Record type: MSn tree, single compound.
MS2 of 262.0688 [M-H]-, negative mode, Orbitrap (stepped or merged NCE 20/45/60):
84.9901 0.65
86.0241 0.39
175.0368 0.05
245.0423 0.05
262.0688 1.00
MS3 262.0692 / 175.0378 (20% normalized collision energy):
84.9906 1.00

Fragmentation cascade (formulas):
C11H11F3NO3-, minus C3H5NO2 gives C8H6F3O-
Candidate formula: C11H12F3NO3. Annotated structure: CC(N)(Cc1ccc(OC(F)(F)F)cc1)C(=O)O.
